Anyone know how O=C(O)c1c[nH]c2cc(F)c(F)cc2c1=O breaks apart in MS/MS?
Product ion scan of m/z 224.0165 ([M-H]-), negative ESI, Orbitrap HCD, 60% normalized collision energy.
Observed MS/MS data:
-----
65.998 : 8
112.019 : 4
132.025 : 10 [C8H3FN-]
138.015 : 22
152.031 : 6 [C8H4F2N-]
160.020 : 10 [C9H3FNO-]
180.026 : 100 [C9H4F2NO-]
-----
